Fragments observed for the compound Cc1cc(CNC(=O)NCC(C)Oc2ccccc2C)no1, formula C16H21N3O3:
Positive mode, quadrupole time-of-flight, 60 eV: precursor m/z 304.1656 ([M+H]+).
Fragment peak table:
strong (>30%): 84.0451 96.0449 113.0715
medium (5-30%): 94.0416 109.0652
weak (<5%): 91.0551 114.0542
